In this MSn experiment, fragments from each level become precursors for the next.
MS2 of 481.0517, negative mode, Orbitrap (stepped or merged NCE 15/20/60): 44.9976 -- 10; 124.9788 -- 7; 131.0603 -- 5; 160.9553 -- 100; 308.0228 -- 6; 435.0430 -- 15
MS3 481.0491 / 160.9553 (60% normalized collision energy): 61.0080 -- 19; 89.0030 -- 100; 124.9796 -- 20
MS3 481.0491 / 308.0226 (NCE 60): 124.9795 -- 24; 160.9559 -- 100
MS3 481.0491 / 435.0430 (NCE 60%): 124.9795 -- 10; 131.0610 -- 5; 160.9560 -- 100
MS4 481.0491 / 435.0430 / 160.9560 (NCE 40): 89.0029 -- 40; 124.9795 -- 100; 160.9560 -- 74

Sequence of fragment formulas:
C20H19Cl2N4O4S-, minus CH2O2 gives C19H17Cl2N4O2S-, minus C13H14N4OS gives C6H3Cl2O-
adduct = [M+HCOO]-
formula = C19H18Cl2N4O2S
smiles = CSc1nnc(CNC(=O)COc2ccc(Cl)cc2Cl)n1-c1cccc(C)c1
